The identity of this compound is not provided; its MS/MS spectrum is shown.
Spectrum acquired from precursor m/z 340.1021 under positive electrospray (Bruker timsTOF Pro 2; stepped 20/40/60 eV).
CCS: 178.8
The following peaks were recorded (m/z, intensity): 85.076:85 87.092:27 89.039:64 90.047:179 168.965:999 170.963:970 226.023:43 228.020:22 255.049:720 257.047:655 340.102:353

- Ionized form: [M+H]+
- Formula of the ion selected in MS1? C15H23BrN3O+
- Fragmentation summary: 255.049 C11H16BrN2+; 168.965 C7H6Br+; 90.047 C7H6+
- The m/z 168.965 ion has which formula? C7H6Br+
- From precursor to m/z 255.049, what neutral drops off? C4H7NO
- Formula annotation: C15H22BrN3O
- Exam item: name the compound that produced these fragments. (2R)-2-amino-1-{4-[(4-bromophenyl)methyl]piperazin-1-yl}butan-1-one
- Elucidated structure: CCC(N)C(=O)N1CCN(Cc2ccc(Br)cc2)CC1
